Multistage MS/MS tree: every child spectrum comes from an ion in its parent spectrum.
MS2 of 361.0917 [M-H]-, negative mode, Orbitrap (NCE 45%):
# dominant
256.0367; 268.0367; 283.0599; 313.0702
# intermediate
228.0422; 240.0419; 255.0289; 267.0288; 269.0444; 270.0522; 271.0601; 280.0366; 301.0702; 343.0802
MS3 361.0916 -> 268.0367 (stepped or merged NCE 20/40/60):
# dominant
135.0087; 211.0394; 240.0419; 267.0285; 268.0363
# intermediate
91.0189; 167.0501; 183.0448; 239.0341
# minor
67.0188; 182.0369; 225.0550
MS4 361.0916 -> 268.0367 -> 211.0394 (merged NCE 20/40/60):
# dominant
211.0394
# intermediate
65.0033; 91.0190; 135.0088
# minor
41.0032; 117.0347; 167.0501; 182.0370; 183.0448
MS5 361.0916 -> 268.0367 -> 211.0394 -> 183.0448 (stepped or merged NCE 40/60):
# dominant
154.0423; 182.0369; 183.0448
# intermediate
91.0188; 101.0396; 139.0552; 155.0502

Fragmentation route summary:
C18H17O8- -(C3H9O3)-> C15H8O5- -(C2HO2)-> C13H7O3- -(CO)-> C12H7O2-
1. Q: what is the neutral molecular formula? C18H18O8
2. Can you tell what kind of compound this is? Organoheterocyclic compounds > Benzopyrans > 1-benzopyrans
3. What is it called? Secosterigmatocystin
4. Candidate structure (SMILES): COc1cc(O)c(C(CO)C(O)CO)c2oc3cccc(O)c3c(=O)c12
5. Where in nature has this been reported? Bipolaris sorokiniana, Aspergillus nidulans
